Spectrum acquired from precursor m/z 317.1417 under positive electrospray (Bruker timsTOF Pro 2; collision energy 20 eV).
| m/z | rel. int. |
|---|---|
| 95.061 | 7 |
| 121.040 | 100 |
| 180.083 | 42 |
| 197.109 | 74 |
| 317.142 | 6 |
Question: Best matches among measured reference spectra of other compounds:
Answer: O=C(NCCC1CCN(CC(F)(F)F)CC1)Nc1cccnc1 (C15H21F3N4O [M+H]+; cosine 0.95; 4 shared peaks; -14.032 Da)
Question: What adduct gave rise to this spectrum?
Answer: [M+H]+
Question: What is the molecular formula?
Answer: C16H17FN4O2
Question: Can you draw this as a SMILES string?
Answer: NC(=O)C(CNC(=O)Nc1ccncc1)Cc1ccc(F)cc1
Question: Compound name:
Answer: 2-[(4-fluorophenyl)methyl]-3-{[(pyridin-4-yl)carbamoyl]amino}propanamide
